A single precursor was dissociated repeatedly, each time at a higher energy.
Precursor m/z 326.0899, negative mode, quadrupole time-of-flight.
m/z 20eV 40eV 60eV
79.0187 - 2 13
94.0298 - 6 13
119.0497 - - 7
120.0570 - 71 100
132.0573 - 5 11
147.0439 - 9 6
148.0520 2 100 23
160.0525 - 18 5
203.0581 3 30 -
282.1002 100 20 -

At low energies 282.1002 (C14H12N5O2-) dominates the spectrum; 120.0570 (C6H6N3-) does so at high energies.
ADDUCT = [M-H]-
FORMULA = C15H13N5O4
SMILES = O=C(NCCc1nnc(-c2ccco2)[nH]1)c1cccc(C(=O)O)n1
